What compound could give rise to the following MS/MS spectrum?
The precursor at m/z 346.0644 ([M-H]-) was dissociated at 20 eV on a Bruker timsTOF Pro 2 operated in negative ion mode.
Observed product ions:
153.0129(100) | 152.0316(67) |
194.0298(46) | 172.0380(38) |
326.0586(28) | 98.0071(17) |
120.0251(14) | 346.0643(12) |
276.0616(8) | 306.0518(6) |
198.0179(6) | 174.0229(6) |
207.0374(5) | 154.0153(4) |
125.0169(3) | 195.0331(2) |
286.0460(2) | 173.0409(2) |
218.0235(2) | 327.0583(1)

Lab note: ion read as [M-H]-, so M = 346.0644 + 1.0073 = 347.0717 Da.
Formula: C14H13F4N3OS, +0.4 ppm, RDBE 8 (one of 105 candidates at 10 ppm).
Which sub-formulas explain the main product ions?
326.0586 C14H11F3N3OS-, loss of hydrogen fluoride (FH)
306.0518 C14H10F2N3OS-, loss of F2H2
276.0616 C13H11FN3OS-, loss of CHF3
194.0298 C9H4F2N2O-, loss of C5H8F2NS
172.0380 C8H5F3N-, loss of C6H7FN2OS
153.0129 C6H5N2OS-, loss of C8H7F4N
152.0316 C8H4F2N-, loss of C6H8F2N2OS
120.0251 C7H3FN-, loss of C7H9F3N2OS
98.0071 C4H4NS-, loss of C10H8F4N2O
Give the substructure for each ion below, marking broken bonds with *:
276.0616 *C(NC(=O)NCc1nc(C)cs1)c1ccc(F)cc1
153.0129 *C(=O)NCc1nc(C)cs1
120.0251 *NC(*)c1ccc(F)cc1
98.0071 *c1nc(C)cs1
The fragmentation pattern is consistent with FC(F)(F)C(NC(=O)NCc1nc(C)cs1)c1ccc(F)cc1, formula C14H13F4N3OS.
